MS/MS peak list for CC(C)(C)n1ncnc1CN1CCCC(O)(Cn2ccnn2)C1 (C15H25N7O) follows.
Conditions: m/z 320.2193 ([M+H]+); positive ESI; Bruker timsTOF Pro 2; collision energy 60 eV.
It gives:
82.041[66.3] 94.066[27.8] 96.082[100.0] 98.061[47.3] 108.081[26.4]
110.097[43.7] 126.092[41.3] 177.114[28.9]
Collision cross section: 172.2
